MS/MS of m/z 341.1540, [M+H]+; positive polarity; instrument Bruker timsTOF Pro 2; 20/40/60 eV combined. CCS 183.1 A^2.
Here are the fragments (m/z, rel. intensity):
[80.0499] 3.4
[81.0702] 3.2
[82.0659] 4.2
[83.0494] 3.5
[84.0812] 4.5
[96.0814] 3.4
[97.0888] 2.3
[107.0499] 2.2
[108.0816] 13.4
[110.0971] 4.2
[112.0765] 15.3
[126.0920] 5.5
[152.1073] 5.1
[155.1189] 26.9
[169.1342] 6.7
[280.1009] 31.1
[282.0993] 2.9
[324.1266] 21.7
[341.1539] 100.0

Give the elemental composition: C16H24N2O4S
Proposed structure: COc1cccc(S(=O)(=O)CCN2CCC(CC(N)=O)CC2)c1
